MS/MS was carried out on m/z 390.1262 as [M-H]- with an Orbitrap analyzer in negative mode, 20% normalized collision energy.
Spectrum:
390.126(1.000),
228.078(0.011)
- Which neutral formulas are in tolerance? C13H20F2N7O3P (+0.4 ppm), C22H18FN3O3 (+0.7 ppm), C20H20F3N3S (+1.2 ppm), C14H22F5N3O2S (-4.6 ppm); 61 CHNOPSFCl formulas within 5 ppm
- Provide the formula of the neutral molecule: C22H18FN3O3
- Which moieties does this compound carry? amide, benzene ring, pyridine, aryl fluoride
- Enter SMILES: NC(=O)c1cccc(Oc2ccc(NC(=O)C3CC3c3ccc(F)cc3)cn2)c1
- Identify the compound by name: 3-({5-[(1R,2R)-2-(4-fluorophenyl)cyclopropaneamido]pyridin-2-yl}oxy)benzamide
